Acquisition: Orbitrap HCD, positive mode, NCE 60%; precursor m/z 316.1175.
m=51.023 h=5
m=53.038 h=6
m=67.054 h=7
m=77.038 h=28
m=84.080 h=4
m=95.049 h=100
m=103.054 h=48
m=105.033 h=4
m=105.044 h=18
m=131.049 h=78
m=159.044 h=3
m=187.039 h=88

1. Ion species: [M+H]+
2. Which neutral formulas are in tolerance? C17H17NO5 (-1.4 ppm), C12H26ClNO2S2 (+2.8 ppm), C10H17N7O3S (-3.6 ppm); 23 CHNOPSFCl formulas within 5 ppm
3. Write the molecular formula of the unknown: C17H17NO5
4. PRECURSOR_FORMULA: C17H18NO5+
5. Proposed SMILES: O=C(O)C1CCN(C(=O)c2ccc(Oc3ccccc3)o2)CC1
